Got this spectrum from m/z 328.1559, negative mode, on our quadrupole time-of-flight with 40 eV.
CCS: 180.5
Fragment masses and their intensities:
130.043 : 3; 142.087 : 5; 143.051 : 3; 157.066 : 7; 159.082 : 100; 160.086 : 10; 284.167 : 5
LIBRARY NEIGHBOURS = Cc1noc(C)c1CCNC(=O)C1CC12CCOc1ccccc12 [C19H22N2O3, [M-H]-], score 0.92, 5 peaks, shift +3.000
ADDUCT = [M-H]-
NEUTRAL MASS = 329.1627
FORMULA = C19H23NO4
FRAGMENTS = 159.082 C11H11O-; 157.066 C11H9O-; 142.087 C7H12NO2-
RDBE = 9
SMILES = CC1CN(C(=O)C2CC23CCOc2ccccc23)CC1(C)C(=O)O
